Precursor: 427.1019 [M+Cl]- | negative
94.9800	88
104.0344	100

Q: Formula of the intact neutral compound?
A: C20H25ClN2O2S
Q: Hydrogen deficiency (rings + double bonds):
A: 9
Q: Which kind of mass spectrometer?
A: Orbitrap ID-X
Q: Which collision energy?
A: NCE 20%
